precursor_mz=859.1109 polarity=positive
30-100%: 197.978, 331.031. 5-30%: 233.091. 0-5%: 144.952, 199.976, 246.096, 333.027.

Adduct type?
[2M+H]+
Molecular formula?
C18H15ClF3N3O2S
functional_groups:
amide, aniline nitrogen, benzene ring, thiophene, trifluoromethyl, aryl chloride
2D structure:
Cc1ccc(C(=O)NCC(F)(F)F)cc1NCc1cnoc1-c1ccc(Cl)s1
Instrument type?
Bruker timsTOF Pro 2
Which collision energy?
40 eV
CCS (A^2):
267.3
